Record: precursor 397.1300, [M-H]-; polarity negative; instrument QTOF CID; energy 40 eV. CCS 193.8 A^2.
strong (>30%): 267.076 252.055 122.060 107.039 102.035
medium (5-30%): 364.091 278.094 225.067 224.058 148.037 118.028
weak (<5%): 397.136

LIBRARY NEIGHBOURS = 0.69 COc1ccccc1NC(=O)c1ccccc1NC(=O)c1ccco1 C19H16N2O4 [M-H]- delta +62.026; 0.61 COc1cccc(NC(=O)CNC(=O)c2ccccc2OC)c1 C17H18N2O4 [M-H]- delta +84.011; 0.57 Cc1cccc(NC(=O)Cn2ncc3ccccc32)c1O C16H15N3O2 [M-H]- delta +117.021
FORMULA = C23H18N4O3
FRAGMENTS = 267.076 C15H11N2O3-, 225.067 C13H9N2O2-, 122.060 C7H8NO-, 118.028 C7H4NO-, 102.035 C7H4N-
SMILES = COc1cccc(NC(=O)c2ccccc2NC(=O)c2cnc3ccccc3n2)c1
